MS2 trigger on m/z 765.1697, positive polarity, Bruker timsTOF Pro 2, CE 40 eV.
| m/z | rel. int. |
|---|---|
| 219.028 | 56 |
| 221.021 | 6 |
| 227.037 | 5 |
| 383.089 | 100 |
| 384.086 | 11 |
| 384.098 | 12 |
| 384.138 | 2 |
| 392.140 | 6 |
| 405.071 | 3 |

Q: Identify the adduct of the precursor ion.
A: [2M+H]+
Q: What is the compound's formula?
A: C17H19FN2O3S2
Q: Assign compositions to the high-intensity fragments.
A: 219.028 C12H8FOS+
Q: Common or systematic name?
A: N-{1-[5-(4-fluorophenyl)-4-methylthiophene-2-carbonyl]pyrrolidin-3-yl}methanesulfonamide
Q: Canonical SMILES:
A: Cc1cc(C(=O)N2CCC(NS(C)(=O)=O)C2)sc1-c1ccc(F)cc1
